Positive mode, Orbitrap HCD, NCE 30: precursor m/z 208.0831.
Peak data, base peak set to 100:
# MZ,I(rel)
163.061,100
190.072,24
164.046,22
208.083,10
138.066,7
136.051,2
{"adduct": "[M+H]+", "neutral_mass": "207.0756", "precursor_ion": "C8H10N5O2+", "fragments": "190.072 C8H8N5O+", "neutral_losses": "H2O (water) to 190.072", "formula": "C8H9N5O2", "rdbe": "7", "groups": "carboxylic acid; pyrazole", "smiles": "Cc1nn(C)c(-n2cncn2)c1C(=O)O"}
